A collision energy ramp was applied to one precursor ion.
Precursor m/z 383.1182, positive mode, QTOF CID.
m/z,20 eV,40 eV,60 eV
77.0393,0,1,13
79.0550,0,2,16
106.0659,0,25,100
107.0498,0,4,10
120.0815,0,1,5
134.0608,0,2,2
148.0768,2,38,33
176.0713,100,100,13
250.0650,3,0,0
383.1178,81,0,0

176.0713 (C10H10NO2+) rules the low-energy spectrum, and 106.0659 (C7H8N+) rules the high-energy one.
1. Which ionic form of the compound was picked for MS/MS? [M+H]+
2. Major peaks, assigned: 176.0713 C10H10NO2+, 148.0768 C9H10NO+, 107.0498 C7H7O+, 106.0659 C7H8N+, 79.0550 C6H7+, 77.0393 C6H5+
3. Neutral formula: C19H18N4O3S
4. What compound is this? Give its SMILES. COc1ccc(-c2nsc(NC(=O)c3cc(NC(C)=O)ccc3C)n2)cc1
